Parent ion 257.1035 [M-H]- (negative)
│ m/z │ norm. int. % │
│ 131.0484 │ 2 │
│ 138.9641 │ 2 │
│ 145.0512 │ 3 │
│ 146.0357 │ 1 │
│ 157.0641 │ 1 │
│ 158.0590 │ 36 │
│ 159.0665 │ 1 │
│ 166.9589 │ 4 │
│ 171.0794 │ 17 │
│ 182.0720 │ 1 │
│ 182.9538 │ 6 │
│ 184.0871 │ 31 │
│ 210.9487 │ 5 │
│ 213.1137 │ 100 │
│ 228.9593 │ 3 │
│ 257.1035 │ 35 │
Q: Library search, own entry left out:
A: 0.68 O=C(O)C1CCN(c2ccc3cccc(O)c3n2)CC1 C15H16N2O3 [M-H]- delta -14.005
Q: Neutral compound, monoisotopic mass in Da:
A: 258.1117
Q: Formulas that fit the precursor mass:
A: C13H22OS2 (-1.7 ppm), C12H18O6 (+1.7 ppm), C10H20F2O3S (+2.5 ppm), C13H14N4O2 (-3.5 ppm); 9 CHNOPSFCl formulas within 5 ppm
Q: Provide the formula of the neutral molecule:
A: C13H14N4O2
Q: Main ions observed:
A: 213.1137 C12H13N4-; 184.0871 C11H10N3-; 171.0794 C10H9N3-; 158.0590 C8H6N4-; 145.0512 C7H5N4-
Q: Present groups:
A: carboxylic acid, pyridine, piperidine
Q: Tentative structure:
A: O=C(O)C1CCN(c2ccc3nccnc3n2)CC1
Q: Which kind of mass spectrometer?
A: Orbitrap ID-X
Q: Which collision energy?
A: NCE 30%
